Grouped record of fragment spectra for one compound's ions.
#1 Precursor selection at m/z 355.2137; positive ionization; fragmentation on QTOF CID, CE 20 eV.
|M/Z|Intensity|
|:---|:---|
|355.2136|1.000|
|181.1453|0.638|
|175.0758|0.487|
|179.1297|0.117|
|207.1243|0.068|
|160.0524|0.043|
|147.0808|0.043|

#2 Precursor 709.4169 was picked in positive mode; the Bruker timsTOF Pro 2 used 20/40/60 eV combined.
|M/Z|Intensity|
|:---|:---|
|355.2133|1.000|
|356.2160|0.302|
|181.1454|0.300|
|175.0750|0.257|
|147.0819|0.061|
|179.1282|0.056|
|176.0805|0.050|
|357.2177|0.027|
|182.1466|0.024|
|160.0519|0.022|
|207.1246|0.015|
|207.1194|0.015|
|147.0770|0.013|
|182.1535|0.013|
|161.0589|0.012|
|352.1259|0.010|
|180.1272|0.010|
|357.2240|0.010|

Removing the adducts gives 354.2064 from 355.2137 as [M+H]+, 354.2048 from 709.4169 as [2M+H]+.
FORMULA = C20H26N4O2
FRAGMENTS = from the [M+H]+ precursor, 207.1243 C10H15N4O+, 181.1453 C9H17N4+, 179.1297 C9H15N4+, 175.0758 C11H11O2+, 160.0524 C8H6N3O+
SMILES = CCc1nc(C2CCN(C(=O)C3CC3c3ccc(OC)cc3)CC2)n[nH]1
NAME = rac-4-(5-ethyl-1H-1,2,4-triazol-3-yl)-1-[(1R,2R)-2-(4-methoxyphenyl)cyclopropanecarbonyl]piperidine
